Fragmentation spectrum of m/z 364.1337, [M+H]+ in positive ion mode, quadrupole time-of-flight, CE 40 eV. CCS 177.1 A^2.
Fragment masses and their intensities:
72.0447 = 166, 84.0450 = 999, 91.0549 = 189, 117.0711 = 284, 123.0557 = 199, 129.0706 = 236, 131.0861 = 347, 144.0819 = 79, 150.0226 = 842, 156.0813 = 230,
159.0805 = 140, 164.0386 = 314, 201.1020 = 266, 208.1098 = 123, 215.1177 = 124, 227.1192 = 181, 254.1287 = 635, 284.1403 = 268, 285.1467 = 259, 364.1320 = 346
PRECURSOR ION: C17H22N3O4S+
FORMULA: C17H21N3O4S
RDBE: 9
GROUPS: sulfonamide, benzene ring, morpholine
SMILES: CS(=O)(=O)N1CCOC(c2nnc(C3(Cc4ccccc4)CC3)o2)C1
NAME: 2-[5-(1-benzylcyclopropyl)-1,3,4-oxadiazol-2-yl]-4-methanesulfonylmorpholine
